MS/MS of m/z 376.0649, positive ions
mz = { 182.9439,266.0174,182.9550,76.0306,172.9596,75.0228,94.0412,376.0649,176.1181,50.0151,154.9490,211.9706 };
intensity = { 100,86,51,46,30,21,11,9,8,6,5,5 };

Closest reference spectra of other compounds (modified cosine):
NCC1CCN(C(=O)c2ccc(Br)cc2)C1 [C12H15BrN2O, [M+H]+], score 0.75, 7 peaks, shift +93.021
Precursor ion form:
[M+H]+
Mass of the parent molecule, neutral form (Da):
375.0582
Molecular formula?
C17H18BrN3O2
Exercise: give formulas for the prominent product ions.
266.0174 C12H13BrNO+, 182.9439 C7H4BrO+, 76.0306 C6H4+
Proposed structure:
Cc1ccc(OCC2CCN(C(=O)c3cccc(Br)c3)C2)nn1
Instrument:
Orbitrap ID-X, MSn scans merged into one pseudo-MS2
CE:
merged NCE 20/30/40/60
